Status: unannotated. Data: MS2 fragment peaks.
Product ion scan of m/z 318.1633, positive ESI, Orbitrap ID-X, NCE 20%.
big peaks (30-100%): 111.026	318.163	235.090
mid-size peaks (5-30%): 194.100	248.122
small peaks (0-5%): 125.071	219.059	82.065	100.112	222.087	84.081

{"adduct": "[M+H]+", "formula": "C17H23N3OS", "smiles": "c1cc(C)c(CN2CCC(Oc3ncc(CC)cn3)CC2)s1", "name": "5-ethyl-2-({1-[(3-methylthiophen-2-yl)methyl]piperidin-4-yl}oxy)pyrimidine"}
